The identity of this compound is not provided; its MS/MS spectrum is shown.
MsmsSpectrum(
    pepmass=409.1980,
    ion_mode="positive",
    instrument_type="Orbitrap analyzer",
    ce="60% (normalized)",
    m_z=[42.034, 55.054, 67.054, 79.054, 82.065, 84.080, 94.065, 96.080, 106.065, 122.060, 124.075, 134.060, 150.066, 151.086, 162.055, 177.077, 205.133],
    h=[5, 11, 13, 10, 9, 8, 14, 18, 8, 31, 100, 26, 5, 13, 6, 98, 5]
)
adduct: [M+H]+
formula: C21H24N6O3
groups: amide; piperidine; pyrazole; pyrimidine
smiles: Cn1cc(-c2cnc(OC3CCN(C(=O)c4noc5c4CCCC5)CC3)nc2)cn1
